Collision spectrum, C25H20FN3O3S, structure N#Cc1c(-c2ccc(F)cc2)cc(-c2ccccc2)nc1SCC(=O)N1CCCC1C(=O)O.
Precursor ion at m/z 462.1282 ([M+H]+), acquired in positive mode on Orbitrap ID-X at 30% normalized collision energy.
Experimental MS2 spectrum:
[70.065,5];[116.070,12];[319.070,63];[347.065,100]
